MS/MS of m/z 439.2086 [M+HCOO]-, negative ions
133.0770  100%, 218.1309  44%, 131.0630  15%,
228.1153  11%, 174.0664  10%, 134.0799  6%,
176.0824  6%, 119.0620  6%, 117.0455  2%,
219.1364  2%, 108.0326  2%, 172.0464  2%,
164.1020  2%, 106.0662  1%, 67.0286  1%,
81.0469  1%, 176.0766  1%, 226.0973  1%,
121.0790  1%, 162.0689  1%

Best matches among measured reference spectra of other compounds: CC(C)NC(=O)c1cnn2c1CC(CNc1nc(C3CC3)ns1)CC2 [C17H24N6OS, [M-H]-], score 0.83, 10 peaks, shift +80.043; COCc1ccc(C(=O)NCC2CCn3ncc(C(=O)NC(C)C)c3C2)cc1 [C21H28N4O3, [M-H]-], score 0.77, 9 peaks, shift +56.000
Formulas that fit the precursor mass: C21H26N6O2 (-3.4 ppm), C19H33F2O4P (+4.9 ppm), C17H31F5O4 (-9.8 ppm); 67 CHNOPSFCl formulas within 10 ppm
Formula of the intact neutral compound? C21H26N6O2
Formula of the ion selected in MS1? C22H27N6O4-
Output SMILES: CC(C)NC(=O)c1cnn2c1CC(CNC(=O)c1ccc3c(c1)ncn3C)CC2
Instrument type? Bruker timsTOF Pro 2
Energy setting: 60 eV
CCS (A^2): 211.6
